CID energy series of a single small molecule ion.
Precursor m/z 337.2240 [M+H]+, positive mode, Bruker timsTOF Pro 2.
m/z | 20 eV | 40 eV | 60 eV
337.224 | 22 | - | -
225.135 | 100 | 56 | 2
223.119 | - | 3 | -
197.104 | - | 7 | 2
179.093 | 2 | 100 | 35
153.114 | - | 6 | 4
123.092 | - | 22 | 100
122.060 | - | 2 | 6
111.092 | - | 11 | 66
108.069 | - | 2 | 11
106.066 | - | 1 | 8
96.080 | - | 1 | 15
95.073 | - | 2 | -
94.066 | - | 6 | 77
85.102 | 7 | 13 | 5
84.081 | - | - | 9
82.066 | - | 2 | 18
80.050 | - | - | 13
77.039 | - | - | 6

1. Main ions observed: 225.135 C10H17N4O2+; 179.093 C8H11N4O+; 108.069 C6H8N2+; 96.080 C6H10N+; 94.066 C6H8N+; 85.102 C6H13+; 82.066 C5H8N+; 80.050 C5H6N+
2. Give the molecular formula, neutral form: C17H28N4O3
3. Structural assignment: CCOC(=O)c1nc(C2CCN(C(=O)C(C)C(C)(C)C)CC2)n[nH]1
